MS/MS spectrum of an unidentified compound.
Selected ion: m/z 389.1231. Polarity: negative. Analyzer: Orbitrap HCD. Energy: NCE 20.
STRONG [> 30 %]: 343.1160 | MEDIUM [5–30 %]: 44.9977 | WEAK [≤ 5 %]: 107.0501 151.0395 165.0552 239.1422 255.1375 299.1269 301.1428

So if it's [M+HCOO]-, the molecule itself is 389.1231 - 44.9982 = 344.1249 Da.
Q: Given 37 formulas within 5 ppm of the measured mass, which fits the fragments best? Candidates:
C11H23F2N4O2PS +0.5 ppm, 100%
C14H21ClN4O4 -0.7 ppm, 99%
C20H21FO2S +0.8 ppm, 99%
C19H20O6 -3.2 ppm, 99%
Coverage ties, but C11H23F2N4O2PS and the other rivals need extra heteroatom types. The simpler C19H20O6 is right (-3.2 ppm; RDBE 10).
Given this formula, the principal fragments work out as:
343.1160 C19H19O6-, loss of formic acid from the adduct (CH2O2)
299.1269 C18H19O4-, loss of C2H2O4
255.1375 C17H19O2-, loss of C3H2O6
151.0395 C8H7O3-, loss of C12H14O5
44.9977 CHO2-, loss of C19H20O6
Result: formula C19H20O6, SMILES CC1CC2(O)OC(=O)C3=C2C(CCC3)C12CC(c1ccoc1)OC2=O
So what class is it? Lactones / Gamma butyrolactones
